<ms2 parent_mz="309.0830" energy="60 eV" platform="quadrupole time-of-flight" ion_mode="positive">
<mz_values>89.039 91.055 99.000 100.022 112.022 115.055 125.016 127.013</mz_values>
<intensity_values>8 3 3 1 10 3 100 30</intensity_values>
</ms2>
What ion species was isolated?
[M+H]+
Fragmentation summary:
125.016 C7H6Cl+; 115.055 C9H7+; 112.022 C5H6NS+
Which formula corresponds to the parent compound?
C15H17ClN2OS
Double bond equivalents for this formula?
8
Structure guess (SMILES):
CC(C)(C(=O)NCCc1nccs1)c1ccccc1Cl
